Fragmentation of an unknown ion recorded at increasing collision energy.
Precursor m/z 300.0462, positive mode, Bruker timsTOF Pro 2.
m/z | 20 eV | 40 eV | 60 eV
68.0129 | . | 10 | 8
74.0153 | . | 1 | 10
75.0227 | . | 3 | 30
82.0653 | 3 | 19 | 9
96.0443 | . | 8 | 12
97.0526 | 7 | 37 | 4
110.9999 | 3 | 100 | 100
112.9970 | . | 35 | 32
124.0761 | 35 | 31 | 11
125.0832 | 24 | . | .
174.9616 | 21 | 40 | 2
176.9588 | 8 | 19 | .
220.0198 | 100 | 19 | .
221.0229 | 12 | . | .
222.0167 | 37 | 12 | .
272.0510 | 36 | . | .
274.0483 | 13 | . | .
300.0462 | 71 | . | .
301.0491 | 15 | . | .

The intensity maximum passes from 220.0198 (C8H11ClNO2S+) at low energy to 110.9999 (C6H4Cl+) at high energy.
1. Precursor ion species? [M+H]+
2. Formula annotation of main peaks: 272.0510 C12H15ClNO2S+; 220.0198 C8H11ClNO2S+; 174.9616 C6H4ClO2S+; 125.0832 C7H11NO+; 124.0761 C7H10NO+; 110.9999 C6H4Cl+; 97.0526 C5H7NO+; 96.0443 C5H6NO+
3. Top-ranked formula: C13H14ClNO3S
4. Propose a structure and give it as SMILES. C#CCCC(=O)NCCS(=O)(=O)c1ccc(Cl)cc1
